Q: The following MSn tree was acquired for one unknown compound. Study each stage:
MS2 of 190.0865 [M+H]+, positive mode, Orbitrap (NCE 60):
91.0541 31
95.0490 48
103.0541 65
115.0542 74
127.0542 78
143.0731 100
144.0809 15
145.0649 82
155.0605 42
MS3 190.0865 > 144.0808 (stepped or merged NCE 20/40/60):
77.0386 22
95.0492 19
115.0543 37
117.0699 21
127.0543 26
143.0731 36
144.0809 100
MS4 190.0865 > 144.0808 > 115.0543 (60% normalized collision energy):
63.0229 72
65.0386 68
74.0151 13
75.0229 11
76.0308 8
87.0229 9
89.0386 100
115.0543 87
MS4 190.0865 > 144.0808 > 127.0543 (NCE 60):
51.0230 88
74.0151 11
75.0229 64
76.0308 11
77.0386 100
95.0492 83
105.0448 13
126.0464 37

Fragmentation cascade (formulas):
C11H12NO2+ -(CH2O2)-> C10H10N+ -(CH3N)-> C9H7+
C11H12NO2+ -(CH2O2)-> C10H10N+ -(H3N)-> C10H7+
What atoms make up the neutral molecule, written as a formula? C11H11NO2. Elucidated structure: C#Cc1ccc(CC(N)C(=O)O)cc1.
